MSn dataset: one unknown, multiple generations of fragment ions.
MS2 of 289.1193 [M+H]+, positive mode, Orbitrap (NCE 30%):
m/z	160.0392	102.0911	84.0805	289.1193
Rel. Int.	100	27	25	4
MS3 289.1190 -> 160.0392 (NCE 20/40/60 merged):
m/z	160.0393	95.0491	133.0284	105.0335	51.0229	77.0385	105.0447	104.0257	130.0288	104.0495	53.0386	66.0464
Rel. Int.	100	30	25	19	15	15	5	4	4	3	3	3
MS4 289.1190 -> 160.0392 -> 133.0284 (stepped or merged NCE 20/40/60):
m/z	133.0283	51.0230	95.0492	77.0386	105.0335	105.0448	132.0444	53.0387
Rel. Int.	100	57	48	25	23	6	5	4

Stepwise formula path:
C15H17N2O4+ -(C6H11NO2)-> C9H6NO2+ -(CHN)-> C8H5O2+
Q: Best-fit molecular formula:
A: C15H16N2O4
Q: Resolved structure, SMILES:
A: O=C(CN1C(=O)c2ccccc2C1=O)N1CC(O)(CC)C1
